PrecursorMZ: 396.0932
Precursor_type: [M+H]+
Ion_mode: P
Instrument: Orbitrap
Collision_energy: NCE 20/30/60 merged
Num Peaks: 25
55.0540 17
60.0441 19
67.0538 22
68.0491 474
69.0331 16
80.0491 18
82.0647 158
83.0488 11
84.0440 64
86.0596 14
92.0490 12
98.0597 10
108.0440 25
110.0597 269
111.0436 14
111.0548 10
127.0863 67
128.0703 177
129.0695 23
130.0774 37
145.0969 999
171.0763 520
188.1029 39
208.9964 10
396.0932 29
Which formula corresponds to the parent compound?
C17H22BrN3O3
Tentative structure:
C(NC(=O)N1CC(O)C(CC(N)=O)C1)C1(c2cccc(Br)c2)CC1
